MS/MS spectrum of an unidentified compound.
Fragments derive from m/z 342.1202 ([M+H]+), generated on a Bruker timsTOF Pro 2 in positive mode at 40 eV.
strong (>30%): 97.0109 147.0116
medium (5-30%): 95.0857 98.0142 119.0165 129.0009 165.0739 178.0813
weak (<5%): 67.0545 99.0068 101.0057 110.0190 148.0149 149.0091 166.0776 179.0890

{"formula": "C16H23NO3S2", "smiles": "O=C(CC1CS(=O)(=O)C1)NCC1(c2cccs2)CCCCC1", "name": "2-(1,1-dioxo-1lambda6-thietan-3-yl)-N-{[1-(thiophen-2-yl)cyclohexyl]methyl}acetamide"}
